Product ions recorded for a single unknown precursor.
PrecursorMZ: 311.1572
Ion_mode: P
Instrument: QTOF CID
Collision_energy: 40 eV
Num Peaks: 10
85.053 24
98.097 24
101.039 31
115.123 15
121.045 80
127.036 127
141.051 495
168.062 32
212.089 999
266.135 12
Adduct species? [M+H]+. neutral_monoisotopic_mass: 310.1493. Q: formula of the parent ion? C16H21F2N2O2+. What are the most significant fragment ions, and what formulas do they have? 212.089 C11H12F2NO+, 168.062 C9H8F2N+, 141.051 C8H7F2+, 127.036 C7H5F2+, 121.045 C8H6F+. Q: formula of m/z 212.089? C11H12F2NO+. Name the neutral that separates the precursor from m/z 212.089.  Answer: C5H9NO. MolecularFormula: C16H20F2N2O2. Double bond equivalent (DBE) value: 7. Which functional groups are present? amide, lactam, benzene ring, piperazine, aryl fluoride. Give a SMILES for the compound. CC(C)C1C(=O)NCCN1C(=O)CCc1cc(F)ccc1F.
